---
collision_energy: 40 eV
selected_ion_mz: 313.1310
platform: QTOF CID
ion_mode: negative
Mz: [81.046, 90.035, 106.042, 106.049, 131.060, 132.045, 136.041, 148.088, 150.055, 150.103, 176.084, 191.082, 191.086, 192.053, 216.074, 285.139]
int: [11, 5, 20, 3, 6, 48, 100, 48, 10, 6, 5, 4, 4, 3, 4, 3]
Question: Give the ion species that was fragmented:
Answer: [M-H]-
Question: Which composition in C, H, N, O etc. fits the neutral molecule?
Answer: C16H18N4O3
Question: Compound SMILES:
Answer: Cc1cc(C(=O)N2CCCC(c3ccn[nH]3)C2)ccc1[N+](=O)[O-]
